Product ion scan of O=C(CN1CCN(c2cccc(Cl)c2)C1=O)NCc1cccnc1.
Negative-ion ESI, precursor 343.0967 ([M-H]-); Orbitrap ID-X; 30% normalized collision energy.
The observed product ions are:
<mz_array>41.998 82.029 126.011 133.040 160.087 189.053 190.061 190.097 209.048 216.077 343.096</mz_array>
<intensity_array>0.05 0.07 0.18 0.02 0.04 0.15 1.00 0.20 0.06 0.16 0.05</intensity_array>
